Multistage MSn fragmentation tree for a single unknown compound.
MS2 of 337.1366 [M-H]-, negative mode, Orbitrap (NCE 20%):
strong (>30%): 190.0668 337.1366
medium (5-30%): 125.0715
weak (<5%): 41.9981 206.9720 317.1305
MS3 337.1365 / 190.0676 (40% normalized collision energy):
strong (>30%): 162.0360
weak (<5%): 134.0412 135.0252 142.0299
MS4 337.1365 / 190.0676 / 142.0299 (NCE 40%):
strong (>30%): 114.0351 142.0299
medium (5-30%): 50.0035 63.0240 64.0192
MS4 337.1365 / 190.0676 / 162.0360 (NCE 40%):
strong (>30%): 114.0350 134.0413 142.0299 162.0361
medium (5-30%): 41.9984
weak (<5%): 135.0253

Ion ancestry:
C17H19F2N2O3-, minus C6H10FNO2 gives C11H9FNO-, minus C2H5F gives C9H4NO-
C17H19F2N2O3-, minus C6H10FNO2 gives C11H9FNO-, minus C2H4 gives C9H5FNO-
1. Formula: C17H20F2N2O3
2. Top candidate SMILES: C(N)(=O)C1(O)CCN(C(=O)C2(c3ccc(F)cc3F)CCC2)CC1
